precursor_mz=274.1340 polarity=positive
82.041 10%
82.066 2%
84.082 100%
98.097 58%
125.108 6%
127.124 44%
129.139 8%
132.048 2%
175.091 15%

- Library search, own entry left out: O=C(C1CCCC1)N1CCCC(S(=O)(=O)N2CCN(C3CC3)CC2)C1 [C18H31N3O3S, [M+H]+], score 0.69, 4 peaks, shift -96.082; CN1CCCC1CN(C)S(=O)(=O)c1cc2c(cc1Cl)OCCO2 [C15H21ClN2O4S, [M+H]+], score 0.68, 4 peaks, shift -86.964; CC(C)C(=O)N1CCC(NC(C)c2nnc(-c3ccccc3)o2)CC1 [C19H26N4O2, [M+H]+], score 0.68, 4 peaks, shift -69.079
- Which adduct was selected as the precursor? [M+H]+
- Candidate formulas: C10H16F5N3 (+1.0 ppm), C10H19N5O2S (+2.8 ppm), C11H20N3O3P (+9.1 ppm); 15 CHNOPSFCl formulas within 10 ppm
- Assigned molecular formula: C10H19N5O2S
- Can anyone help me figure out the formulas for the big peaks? 175.091 C7H15N2OS+, 127.124 C7H15N2+, 98.097 C6H12N+, 84.082 C5H10N+, 82.041 C3H4N3+
- Signature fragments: 84.082 = tetrahydropyridinium (piperidine type)
- Any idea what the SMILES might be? CN(C)C1CCCN(S(=O)(=O)c2cnnn2C)C1
- Instrument: Bruker timsTOF Pro 2
- CE: 40 eV
- Collision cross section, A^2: 158.4
